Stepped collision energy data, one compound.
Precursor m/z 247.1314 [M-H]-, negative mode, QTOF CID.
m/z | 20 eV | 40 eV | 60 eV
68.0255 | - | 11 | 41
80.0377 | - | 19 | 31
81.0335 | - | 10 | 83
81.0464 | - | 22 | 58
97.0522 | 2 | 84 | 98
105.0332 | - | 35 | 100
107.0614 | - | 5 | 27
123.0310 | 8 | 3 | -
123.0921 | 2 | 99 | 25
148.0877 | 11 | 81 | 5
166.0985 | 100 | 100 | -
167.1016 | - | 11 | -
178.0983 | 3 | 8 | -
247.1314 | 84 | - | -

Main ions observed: 166.0985 C8H12N3O-, 148.0877 C8H10N3-, 123.0921 C7H11N2-, 107.0614 C6H7N2-, 97.0522 C3H5N4-, 81.0464 C4H5N2-, 80.0377 C4H4N2-, 68.0255 C2H2N3-
Candidate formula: C11H16N6O
Report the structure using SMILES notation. CC(C)Cc1cc(C(=O)NCc2nnc[nH]2)[nH]n1
